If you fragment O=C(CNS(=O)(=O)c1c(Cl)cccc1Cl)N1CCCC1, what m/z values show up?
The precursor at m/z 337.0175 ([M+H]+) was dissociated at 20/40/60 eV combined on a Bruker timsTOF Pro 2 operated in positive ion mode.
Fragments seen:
(191.0490 100)
(337.0177 58)
(144.9612 47)
(108.9844 28)
(72.0808 26)
(208.9232 26)
(98.0603 25)
(160.9559 22)
(132.9610 13)
CCS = 169.3
